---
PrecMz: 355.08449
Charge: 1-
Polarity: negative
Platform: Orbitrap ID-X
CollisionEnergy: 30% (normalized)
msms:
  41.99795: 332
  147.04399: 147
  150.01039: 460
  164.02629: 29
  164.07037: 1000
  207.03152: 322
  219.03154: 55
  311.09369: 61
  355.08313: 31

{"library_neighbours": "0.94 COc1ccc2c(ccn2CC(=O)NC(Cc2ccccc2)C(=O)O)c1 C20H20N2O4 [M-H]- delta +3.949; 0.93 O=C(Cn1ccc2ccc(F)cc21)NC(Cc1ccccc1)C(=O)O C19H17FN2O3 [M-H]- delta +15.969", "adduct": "[M-H]-", "neutral_mass": "356.0928", "formula": "C19H17ClN2O3", "precursor_ion": "C19H16ClN2O3-", "fragments": "311.09369 C18H16ClN2O-; 219.03154 C11H8ClN2O-; 207.03152 C10H8ClN2O-; 164.07037 C9H10NO2-; 150.01039 C8H5ClN-; 147.04399 C9H7O2-; 41.99795 CNO-", "class": "Amino acids, peptides, and analogues", "smiles": "O=C(Cn1ccc2ccc(Cl)cc21)NC(Cc1ccccc1)C(=O)O"}
